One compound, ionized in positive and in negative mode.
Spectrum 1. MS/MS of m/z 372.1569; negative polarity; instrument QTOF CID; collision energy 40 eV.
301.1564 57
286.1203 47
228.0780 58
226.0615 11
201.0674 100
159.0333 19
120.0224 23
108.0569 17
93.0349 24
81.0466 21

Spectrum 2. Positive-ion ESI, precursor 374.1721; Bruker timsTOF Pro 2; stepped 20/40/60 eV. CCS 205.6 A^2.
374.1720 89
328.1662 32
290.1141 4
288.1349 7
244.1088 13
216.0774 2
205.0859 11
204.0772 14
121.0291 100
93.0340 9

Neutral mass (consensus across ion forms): 373.1642 from 372.1569 as [M-H]-, 373.1648 from 374.1721 as [M+H]+
formula	C19H23N3O5
fragments	from the [M+H]+ precursor, 328.1662 C18H22N3O3+, 244.1088 C13H14N3O2+, 205.0859 C12H13O3+, 204.0772 C10H10N3O2+, 121.0291 C7H5O2+
smiles	CC(C)(C(=O)O)n1cc(NC(=O)c2ccc(OC3CCOCC3)cc2)cn1
